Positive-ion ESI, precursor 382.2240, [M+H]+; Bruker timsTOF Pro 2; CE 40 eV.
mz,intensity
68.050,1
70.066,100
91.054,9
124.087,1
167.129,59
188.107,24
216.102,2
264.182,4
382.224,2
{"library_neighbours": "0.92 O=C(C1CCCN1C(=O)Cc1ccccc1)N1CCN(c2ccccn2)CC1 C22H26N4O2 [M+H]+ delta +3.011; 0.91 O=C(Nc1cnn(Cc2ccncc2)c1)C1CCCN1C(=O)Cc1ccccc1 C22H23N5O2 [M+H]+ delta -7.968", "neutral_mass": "381.2165", "candidate_formulas": "C12H29FN9O2P (+0.4 ppm), C21H27N5O2 (+0.7 ppm), C18H36FNO2S2 (-1.1 ppm), C20H31NO6 (+4.2 ppm), C17H33ClFN3O3 (-7.1 ppm); 36 CHNOPSFCl formulas within 10 ppm", "formula": "C21H27N5O2", "fragments": "264.182 C13H22N5O+; 188.107 C12H14NO+; 167.129 C8H15N4+; 91.054 C7H7+; 70.066 C4H8N+", "smiles": "Cn1ccnc1N1CCN(C(=O)C2CCCN2C(=O)Cc2ccccc2)CC1"}
